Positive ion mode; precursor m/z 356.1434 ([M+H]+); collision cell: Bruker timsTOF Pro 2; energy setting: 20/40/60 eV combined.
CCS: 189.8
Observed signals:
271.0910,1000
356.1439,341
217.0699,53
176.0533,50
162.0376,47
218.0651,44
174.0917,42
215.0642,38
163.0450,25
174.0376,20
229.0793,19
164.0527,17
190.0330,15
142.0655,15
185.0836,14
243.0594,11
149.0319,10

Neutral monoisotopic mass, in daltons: 355.1354
Assign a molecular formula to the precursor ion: C19H22N3O2S+
Main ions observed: 271.0910 C15H15N2OS+; 215.0642 C12H11N2S+
Which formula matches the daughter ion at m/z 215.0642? C12H11N2S+
Loss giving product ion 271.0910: C4H7NO
Based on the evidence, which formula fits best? C19H21N3O2S
Sum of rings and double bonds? 11
Does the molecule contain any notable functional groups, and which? lactam, benzene ring, thiazole
SMILES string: c1cc2c(cc1-c1csc(CCN3CCCC3=O)n1)CCC(=O)N2C
